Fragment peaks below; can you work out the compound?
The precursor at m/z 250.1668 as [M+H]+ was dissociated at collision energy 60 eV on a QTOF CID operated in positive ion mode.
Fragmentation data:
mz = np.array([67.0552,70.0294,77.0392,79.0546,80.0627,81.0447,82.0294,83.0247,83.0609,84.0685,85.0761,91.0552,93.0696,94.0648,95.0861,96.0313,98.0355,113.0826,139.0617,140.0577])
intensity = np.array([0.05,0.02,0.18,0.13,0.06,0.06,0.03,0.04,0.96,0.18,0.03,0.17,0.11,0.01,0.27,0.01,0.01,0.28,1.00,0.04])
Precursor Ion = C12H20N5O+
Formula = C12H19N5O
Groups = urea
Smiles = Cc1c(NC(=O)NCC2CC=CCC2)nnn1C
